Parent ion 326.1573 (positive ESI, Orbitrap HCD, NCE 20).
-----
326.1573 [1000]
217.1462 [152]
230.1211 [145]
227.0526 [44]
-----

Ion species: [M+H]+
Neutral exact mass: 325.1500
Provide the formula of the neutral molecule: C20H23NOS
What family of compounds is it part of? Benzenoids > Benzene and substituted derivatives > Benzoic acids and derivatives
2D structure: O=C(c1ccc(CSc2ccccc2)cc1)N1CCCCCC1
